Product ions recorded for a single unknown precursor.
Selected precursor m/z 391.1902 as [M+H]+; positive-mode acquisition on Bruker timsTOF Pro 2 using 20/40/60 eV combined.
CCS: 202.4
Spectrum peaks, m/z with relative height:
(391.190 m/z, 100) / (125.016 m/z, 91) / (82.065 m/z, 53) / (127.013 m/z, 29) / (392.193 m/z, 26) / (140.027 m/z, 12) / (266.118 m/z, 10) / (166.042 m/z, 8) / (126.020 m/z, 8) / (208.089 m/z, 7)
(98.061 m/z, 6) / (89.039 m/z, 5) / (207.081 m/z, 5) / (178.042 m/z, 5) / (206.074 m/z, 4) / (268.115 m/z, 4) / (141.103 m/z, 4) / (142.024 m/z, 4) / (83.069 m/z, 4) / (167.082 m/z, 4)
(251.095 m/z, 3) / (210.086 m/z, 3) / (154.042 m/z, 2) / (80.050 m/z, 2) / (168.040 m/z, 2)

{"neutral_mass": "390.1823", "precursor_ion": "C20H28ClN4O2+", "fragments": "208.089 C12H15ClN+, 178.042 C10H9ClN+, 166.042 C9H9ClN+, 140.027 C7H7ClN+, 125.016 C7H6Cl+, 98.061 C5H8NO+, 89.039 C7H5+, 82.065 C5H8N+", "diagnostic_ions": "125.016 = chlorobenzyl", "formula": "C20H27ClN4O2", "rdbe": "9", "groups": "amide, tertiary amine, benzene ring, piperidine, pyrazole, aryl chloride", "smiles": "Cc1nn(C)c(C)c1OCC(=O)NC1CCN(Cc2ccc(Cl)cc2)CC1"}
